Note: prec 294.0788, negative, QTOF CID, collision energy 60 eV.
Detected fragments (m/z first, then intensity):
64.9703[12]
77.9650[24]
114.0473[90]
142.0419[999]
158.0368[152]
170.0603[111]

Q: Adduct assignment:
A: [M-H]-
Q: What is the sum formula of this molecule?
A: C14H17NO4S
Q: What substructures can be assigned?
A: alcohol; methoxy; sulfonamide; benzene ring
Q: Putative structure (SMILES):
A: S(=O)(=O)(NCCCO)c1ccc(OC)c2ccccc12
